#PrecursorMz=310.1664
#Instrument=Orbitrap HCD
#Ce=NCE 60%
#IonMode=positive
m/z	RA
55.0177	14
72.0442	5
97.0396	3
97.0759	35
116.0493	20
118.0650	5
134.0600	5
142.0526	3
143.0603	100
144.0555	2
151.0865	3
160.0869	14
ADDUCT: [M+H]+
FORMULA: C17H19N5O
PRECURSOR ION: C17H20N5O+
FRAGMENTS: 160.0869 C9H10N3+, 143.0603 C9H7N2+, 134.0600 C8H8NO+, 118.0650 C8H8N+, 116.0493 C8H6N+, 97.0759 C5H9N2+, 72.0442 C3H6NO+, 55.0177 C3H3O+
SMILES: Cc1cc(C)n(CCC(=O)NN=Cc2c[nH]c3ccccc23)n1
